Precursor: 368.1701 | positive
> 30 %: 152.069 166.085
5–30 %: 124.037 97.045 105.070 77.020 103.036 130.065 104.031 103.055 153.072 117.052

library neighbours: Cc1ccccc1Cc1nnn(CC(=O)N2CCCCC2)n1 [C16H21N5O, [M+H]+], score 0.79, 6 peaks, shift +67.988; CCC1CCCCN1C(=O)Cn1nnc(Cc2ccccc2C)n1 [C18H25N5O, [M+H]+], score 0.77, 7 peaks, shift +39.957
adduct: [M+H]+
formula: C17H20F3N5O
fragments: 166.085 C7H11F3N+, 152.069 C6H9F3N+, 124.037 C4H5F3N+, 105.070 C8H9+, 104.031 C4H4F2N+, 103.036 C5H5F2+, 97.045 C6H6F+, 77.020 C3H3F2+
smiles: Cc1ccc(Cc2nnn(CC(=O)N3CCCC(C(F)(F)F)C3)n2)cc1
instrument: Bruker timsTOF Pro 2
collision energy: 60 eV
ccs: 188.7
